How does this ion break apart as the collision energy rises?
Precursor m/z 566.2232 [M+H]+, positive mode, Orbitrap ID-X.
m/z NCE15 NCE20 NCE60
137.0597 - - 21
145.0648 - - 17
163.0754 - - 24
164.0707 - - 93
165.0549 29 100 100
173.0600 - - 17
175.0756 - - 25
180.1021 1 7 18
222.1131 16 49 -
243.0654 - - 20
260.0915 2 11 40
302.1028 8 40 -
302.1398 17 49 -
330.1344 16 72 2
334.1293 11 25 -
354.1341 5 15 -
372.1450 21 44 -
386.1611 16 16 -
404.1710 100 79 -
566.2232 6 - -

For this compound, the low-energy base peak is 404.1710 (C21H26NO7+) and the high-energy base peak is 165.0549 (C9H9O3+).
FRAGMENTS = 404.1710 C21H26NO7+, 386.1611 C21H24NO6+, 372.1450 C20H22NO6+, 354.1341 C20H20NO5+, 334.1293 C17H20NO6+, 330.1344 C18H20NO5+, 302.1398 C17H20NO4+, 302.1028 C16H16NO5+
FORMULA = C27H35NO12
CLASS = Lipids and lipid-like molecules > Prenol lipids > Terpene glycosides
NP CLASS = Alkaloids / Tyrosine alkaloids
SMILES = C=CC1C(OC2OC(CO)C(O)C(O)C2O)OC=C(C(=O)OC)C1CC1c2cc(O)c(O)cc2CCN1C(C)=O
NAME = Ipecoside
MAIN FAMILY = Rubiaceae
